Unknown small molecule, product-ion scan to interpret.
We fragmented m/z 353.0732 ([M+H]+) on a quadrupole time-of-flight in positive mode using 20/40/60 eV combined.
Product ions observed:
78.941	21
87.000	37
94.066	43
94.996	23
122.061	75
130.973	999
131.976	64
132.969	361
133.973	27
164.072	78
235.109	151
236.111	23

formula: C16H17ClN2O3S
smiles: c1cc(NC(C)=O)ccc1OCC(=O)N(C)Cc1ccc(Cl)s1
